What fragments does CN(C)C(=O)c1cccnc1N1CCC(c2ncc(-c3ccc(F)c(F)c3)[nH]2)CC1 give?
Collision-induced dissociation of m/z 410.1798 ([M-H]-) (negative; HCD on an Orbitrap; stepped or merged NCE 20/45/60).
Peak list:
0-5%	58.0294 / 121.0403 / 145.0403 / 147.0434 / 147.0562 / 179.0421 / 231.0736
5-30%	93.0454 / 149.0590 / 162.0669 / 164.0823 / 205.0579 / 218.0658 / 219.0734 / 245.0891 / 365.1214
30-100%	233.0890 / 410.1797
